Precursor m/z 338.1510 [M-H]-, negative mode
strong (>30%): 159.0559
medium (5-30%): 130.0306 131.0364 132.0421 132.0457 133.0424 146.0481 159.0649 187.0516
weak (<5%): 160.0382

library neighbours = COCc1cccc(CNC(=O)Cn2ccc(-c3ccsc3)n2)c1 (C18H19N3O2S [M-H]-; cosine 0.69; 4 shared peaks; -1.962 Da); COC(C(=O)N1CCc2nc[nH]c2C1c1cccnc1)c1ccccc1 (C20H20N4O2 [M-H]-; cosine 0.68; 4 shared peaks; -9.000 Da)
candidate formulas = C19H21N3O3 (0.0 ppm), C17H23F2N3S (+0.6 ppm), C16H22FN3O4 (-3.4 ppm); 45 CHNOPSFCl formulas within 10 ppm
formula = C19H21N3O3
groups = amide; nitrile; benzene ring; pyridine
smiles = CCCOc1ccccc1NC(=O)Cn1c(C)cc(C)c(C#N)c1=O
instrument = Bruker timsTOF Pro 2
collision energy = 60 eV
ccs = 177.9
